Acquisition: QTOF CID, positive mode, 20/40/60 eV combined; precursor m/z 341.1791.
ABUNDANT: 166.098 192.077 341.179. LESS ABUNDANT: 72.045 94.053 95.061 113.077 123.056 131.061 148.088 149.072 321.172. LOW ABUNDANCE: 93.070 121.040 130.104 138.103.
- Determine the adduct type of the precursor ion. [M+H]+
- Which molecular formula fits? C16H22F2N4O2
- What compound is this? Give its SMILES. CN(C)C(=O)c1ccnc(NC(=O)NCCC2CCC(F)(F)C2)c1
